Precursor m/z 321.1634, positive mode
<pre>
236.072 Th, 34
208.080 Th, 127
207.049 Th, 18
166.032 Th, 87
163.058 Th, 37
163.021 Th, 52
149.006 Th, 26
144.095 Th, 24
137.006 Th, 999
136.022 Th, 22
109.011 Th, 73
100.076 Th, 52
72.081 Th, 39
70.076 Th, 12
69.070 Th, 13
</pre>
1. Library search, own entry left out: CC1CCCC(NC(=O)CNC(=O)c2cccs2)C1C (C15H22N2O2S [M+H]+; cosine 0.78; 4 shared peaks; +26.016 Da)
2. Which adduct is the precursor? [M+H]+
3. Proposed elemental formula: C17H24N2O2S
4. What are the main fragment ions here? 208.080 C11H14NOS+, 166.032 C8H8NOS+, 163.058 C10H11S+, 163.021 C9H7OS+, 137.006 C7H5OS+, 109.011 C6H5S+, 100.076 C5H10NO+, 72.081 C4H10N+
5. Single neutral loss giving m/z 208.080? C6H11NO
6. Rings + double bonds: 7
7. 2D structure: C(C=C(C)C)Sc1ccccc1C(=O)NCC(C)(C)C(N)=O
8. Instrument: Bruker timsTOF Pro 2
9. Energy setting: 40 eV
10. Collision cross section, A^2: 175.1
